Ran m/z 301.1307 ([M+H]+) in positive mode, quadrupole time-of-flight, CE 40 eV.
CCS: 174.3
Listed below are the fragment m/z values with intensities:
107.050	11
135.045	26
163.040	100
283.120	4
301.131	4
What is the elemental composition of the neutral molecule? C15H16N4O3. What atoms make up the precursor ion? C15H17N4O3+. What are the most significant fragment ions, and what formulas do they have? 163.040 C9H7O3+, 135.045 C8H7O2+, 107.050 C7H7O+. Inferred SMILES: Cc1cc(C(=O)O)ccc1C(=O)N1CCCn2nncc2C1.
